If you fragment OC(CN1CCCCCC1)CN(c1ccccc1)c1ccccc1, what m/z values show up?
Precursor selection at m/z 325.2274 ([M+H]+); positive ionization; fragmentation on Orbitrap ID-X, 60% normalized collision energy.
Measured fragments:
major, over 30% | 112.112 [C7H14N+] 182.096 [C13H12N+] 58.065 [C3H8N+]
moderate, 5 to 30% | 156.138 [C9H18NO+] 104.049 [C7H6N+]
